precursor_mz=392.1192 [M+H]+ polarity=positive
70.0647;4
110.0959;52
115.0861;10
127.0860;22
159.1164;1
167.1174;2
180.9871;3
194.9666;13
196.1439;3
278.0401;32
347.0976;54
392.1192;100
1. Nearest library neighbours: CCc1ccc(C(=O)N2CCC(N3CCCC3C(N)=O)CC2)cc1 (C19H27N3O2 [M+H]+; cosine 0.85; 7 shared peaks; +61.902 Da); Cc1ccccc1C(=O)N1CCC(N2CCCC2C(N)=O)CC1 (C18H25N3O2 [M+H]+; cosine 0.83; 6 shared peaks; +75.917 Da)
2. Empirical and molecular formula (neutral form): C19H22ClN3O2S
3. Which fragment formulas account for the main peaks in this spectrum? 347.0976 C18H20ClN2OS+, 278.0401 C14H13ClNOS+, 110.0959 C7H12N+
4. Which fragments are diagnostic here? 70.0647 = pyrrolinium (proline/pyrrolidine immonium)
5. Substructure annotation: amide; tertiary amine; benzene ring; piperidine; pyrrolidine; thiophene; aryl chloride
6. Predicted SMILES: NC(=O)C1CCCN1C1CCN(C(=O)c2cc3c(Cl)cccc3s2)CC1
7. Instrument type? Orbitrap ID-X
8. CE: NCE 20
